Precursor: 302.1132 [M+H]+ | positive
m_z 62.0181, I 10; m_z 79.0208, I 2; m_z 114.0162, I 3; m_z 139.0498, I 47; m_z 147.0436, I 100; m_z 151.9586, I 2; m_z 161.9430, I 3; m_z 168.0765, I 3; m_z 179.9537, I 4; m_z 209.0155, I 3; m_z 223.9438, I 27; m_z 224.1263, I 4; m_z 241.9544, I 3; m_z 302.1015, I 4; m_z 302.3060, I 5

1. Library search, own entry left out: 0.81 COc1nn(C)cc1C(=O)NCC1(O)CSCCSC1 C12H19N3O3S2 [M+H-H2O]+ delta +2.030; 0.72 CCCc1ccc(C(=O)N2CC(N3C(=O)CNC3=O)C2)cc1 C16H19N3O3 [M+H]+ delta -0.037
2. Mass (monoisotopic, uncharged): 301.1063
3. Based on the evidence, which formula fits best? C15H15N3O4
4. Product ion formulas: 168.0765 C7H10N3O2+; 147.0436 C9H7O2+; 139.0498 C6H7N2O2+
5. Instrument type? Orbitrap ID-X
6. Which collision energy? NCE 20%
